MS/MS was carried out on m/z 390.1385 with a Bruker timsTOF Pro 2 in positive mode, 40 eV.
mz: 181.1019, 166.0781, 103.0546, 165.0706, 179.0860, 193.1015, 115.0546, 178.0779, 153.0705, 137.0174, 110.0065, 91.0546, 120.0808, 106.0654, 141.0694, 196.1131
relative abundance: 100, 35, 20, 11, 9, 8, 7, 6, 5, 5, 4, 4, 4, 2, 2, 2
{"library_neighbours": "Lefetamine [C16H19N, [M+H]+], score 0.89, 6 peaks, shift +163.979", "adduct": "[M+H]+", "candidate_formulas": "C21H19N5OS (+0.5 ppm), C19H21FN3O3P (+2.0 ppm), C11H28N5O4PS2 (-2.1 ppm), C18H20FN5O2S (-2.4 ppm), C12H22F3N5O4S (-8.3 ppm); 112 CHNOPSFCl formulas within 10 ppm", "formula": "C21H19N5OS", "precursor_ion": "C21H20N5OS+", "fragments": "181.1019 C14H13+; 179.0860 C14H11+; 120.0808 C8H10N+; 103.0546 C8H7+; 91.0546 C7H7+", "diagnostic_ions": "91.0546 = benzyl/tropylium", "smiles": "C(Cc1ccccc1)(NC(=O)Cn1nnc(-c2cccs2)n1)c1ccccc1"}
